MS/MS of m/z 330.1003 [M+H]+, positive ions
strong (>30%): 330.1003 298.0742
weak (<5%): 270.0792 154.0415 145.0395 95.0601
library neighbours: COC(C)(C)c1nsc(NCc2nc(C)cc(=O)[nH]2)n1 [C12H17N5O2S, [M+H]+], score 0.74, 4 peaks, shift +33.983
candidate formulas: C17H16ClN3O2 (-0.2 ppm), C9H20ClN5O4S (+1.7 ppm), C15H12FN5O3 (+1.8 ppm), C11H17F2NO8 (+2.4 ppm), C15H20FNO2S2 (+3.3 ppm); 28 CHNOPSFCl formulas within 5 ppm
formula: C17H16ClN3O2
fragments: 298.0742 C16H13ClN3O+
smiles: COC(CNc1cc(=O)n2ccccc2n1)c1ccccc1Cl
instrument: Orbitrap ID-X
collision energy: NCE 20
